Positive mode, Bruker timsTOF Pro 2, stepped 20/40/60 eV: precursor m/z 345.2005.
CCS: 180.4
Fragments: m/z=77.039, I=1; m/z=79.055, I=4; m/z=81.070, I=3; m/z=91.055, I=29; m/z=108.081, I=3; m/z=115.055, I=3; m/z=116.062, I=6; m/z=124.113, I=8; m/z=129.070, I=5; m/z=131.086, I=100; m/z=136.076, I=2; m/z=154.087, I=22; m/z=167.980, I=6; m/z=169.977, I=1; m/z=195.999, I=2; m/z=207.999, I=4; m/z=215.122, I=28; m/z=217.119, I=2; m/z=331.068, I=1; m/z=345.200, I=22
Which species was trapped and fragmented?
[M+H]+
What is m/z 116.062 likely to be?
C9H8+
Which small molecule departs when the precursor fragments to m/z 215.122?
C10H10
Telltale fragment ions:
91.055 = benzyl/tropylium
Formula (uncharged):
C20H28N2OS
double_bond_equivalents:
8
Functional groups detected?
amide; tertiary amine; thioether; benzene ring; piperidine
SMILES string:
O=C(CSC1CCCc2ccccc21)NC1CCN(C2CC2)CC1
